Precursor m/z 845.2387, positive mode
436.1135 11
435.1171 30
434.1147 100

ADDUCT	[2M+Na]+
FORMULA	C21H21N3O4S
INSTRUMENT	Bruker timsTOF Pro 2
COLLISION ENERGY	20 eV
CCS	284.1
